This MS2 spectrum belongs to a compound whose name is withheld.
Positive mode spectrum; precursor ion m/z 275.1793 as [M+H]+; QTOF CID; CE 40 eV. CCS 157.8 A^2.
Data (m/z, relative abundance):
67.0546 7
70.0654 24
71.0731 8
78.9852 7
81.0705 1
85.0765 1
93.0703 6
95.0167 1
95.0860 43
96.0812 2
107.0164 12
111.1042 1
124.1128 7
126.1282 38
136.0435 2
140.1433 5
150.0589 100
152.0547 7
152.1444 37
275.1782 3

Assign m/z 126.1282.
C8H16N+
Interpret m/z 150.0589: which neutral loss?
C8H15N
Which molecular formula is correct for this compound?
C13H26N2O2S
Equivalents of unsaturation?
2
Which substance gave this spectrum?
1-(2-methanesulfonylethyl)-4-methyl-1,4-diazaspiro[5.5]undecane
Propose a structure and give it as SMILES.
CN1CCN(CCS(C)(=O)=O)C2(CCCCC2)C1
